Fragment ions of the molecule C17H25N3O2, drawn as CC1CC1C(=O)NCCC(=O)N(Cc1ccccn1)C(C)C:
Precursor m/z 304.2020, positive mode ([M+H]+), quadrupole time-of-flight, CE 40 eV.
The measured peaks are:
83.0496 100
92.0502 41
109.0768 76
112.0765 9
145.0765 5
151.1239 48
154.0868 5
163.0875 5
205.1340 4
CCS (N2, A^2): 169.5
